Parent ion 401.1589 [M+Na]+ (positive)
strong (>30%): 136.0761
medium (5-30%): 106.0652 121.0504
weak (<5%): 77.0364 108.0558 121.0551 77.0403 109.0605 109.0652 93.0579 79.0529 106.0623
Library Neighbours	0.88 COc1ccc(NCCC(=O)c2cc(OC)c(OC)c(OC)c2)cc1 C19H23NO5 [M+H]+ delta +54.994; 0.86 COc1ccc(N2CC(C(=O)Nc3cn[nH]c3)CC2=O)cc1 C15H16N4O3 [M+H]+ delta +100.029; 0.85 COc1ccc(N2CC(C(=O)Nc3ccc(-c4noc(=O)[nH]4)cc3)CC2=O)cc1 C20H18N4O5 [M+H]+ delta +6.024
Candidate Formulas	C21H22N4O3 (+1.3 ppm), C9H22F4N10S (+2.9 ppm), C18H26N4O3S (-7.6 ppm), C10H28Cl2N8O3 (+9.4 ppm); 87 CHNOPSFCl formulas within 10 ppm
Formula	C21H22N4O3
Fragments	136.0761 C8H10NO+, 108.0558 C5H6N3+, 106.0652 C7H8N+
Diagnostic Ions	77.0403 = phenyl
Smiles	c1(C2CC2)noc(CN(CC(=O)Nc2cccc(OC)c2)c2ccccc2)n1
Instrument	Bruker timsTOF Pro 2
Collision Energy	60 eV
Ccs	200.2
